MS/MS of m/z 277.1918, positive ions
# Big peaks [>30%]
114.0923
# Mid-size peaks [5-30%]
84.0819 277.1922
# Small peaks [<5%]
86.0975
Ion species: [M+H]+. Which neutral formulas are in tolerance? C9H24N8S (+0.2 ppm), C16H24N2O2 (+2.7 ppm), C11H25ClN6 (+5.8 ppm), C9H21FN8O (+8.3 ppm); 8 CHNOPSFCl formulas within 10 ppm. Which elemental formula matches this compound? C16H24N2O2. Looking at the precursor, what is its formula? C16H25N2O2+. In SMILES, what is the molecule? C(C)c1cc(NC(=O)C2COCCN2CC)ccc1C. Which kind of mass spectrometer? Bruker timsTOF Pro 2. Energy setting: stepped 20/40/60 eV. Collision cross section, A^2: 167.7.
